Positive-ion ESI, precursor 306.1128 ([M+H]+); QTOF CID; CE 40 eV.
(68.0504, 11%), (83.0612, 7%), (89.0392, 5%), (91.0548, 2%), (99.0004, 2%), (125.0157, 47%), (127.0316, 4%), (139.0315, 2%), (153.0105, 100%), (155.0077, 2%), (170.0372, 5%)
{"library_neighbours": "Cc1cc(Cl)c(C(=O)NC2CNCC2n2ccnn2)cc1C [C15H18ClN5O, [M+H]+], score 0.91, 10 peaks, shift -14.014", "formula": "C14H16ClN5O", "smiles": "Cc1cccc(C(=O)NC2CNCC2n2ccnn2)c1Cl"}
